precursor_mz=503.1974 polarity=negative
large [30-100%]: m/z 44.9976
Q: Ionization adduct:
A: [M+HCOO]-
Q: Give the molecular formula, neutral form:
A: C23H30N4O4S
Q: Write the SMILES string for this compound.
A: CCc1ccc(-c2nn(C)c(=O)c3c2CCCC3)cc1S(=O)(=O)N1CCC(C(N)=O)CC1
Q: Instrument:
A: Orbitrap ID-X
Q: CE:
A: stepped or merged NCE 15/20/60
